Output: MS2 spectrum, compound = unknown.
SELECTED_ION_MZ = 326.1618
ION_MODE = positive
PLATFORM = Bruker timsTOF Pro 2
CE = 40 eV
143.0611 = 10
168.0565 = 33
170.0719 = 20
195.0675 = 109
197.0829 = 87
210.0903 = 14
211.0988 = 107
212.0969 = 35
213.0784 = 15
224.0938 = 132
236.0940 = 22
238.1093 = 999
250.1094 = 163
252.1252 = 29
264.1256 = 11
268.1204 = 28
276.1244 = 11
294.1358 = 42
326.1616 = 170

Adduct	[M+H]+
Formula	C17H19N5O2
Smiles	n1cn(-c2ccccc2)c2ncnc(N3CCOC(COC)C3)c12
